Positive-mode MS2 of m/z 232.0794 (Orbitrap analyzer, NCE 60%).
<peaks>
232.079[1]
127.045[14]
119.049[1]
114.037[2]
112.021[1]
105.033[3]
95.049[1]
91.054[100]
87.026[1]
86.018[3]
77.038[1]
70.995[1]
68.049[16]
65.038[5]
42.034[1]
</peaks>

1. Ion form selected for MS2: [M]+
2. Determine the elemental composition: C13H14NOS+
3. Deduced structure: Cc1sc[n+](CC(=O)c2ccccc2)c1C
4. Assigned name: Alagebrium
